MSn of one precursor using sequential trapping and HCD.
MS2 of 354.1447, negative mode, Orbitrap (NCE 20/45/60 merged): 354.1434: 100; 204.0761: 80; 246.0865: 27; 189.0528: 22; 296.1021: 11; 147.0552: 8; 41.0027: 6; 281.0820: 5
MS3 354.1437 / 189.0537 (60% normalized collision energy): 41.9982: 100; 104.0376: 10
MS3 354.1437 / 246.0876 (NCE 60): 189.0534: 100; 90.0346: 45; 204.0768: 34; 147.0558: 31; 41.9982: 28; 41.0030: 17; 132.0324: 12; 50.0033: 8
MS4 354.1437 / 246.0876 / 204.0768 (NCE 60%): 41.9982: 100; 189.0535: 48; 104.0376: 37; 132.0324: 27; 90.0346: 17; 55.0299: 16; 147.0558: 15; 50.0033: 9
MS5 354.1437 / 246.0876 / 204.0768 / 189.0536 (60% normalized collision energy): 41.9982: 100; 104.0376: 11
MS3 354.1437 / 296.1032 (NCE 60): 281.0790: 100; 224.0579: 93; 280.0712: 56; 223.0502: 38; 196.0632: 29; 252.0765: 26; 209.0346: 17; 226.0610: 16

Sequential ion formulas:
C19H20N3O4-, minus C10H13O2 gives C9H7N3O2-
C19H20N3O4-, minus C7H8O gives C12H12N3O3-, minus C2H2O gives C10H10N3O2-, minus CH3 gives C9H7N3O2-
C19H20N3O4-, minus C3H6O gives C16H14N3O3-
{"adduct": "[M-H]-", "formula": "C19H21N3O4", "smiles": "COc1ccc(C2=C(C(C)=O)C(C)Nc3c2c(=O)n(C)c(=O)n3C)cc1"}
